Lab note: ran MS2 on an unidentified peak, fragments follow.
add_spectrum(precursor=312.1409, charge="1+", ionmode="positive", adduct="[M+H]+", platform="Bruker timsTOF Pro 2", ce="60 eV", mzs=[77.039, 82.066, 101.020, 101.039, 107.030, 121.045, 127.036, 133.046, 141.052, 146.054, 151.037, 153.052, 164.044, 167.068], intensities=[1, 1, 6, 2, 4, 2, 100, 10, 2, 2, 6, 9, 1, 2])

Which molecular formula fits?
C16H19F2NO3
SMILES:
O=C(N1CCC(Cc2cc(F)ccc2F)CC1)C1(O)COC1
